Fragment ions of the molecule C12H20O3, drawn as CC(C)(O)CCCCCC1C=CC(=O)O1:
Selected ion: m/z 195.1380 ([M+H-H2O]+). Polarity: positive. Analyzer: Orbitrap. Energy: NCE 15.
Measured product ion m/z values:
# large (above 30% of base peak)
177.1278 [C12H17O+] / 149.1327 [C11H17+] / 109.1012 [C8H13+] / 135.1170 [C10H15+] / 195.1385 [C12H19O2+]
# medium (5-30%)
159.1171 [C12H15+] / 93.0699 [C7H9+] / 107.0855 [C8H11+] / 69.0698 [C5H9+] / 95.0855 [C7H11+] / 81.0698 [C6H9+] / 121.1012 [C9H13+]
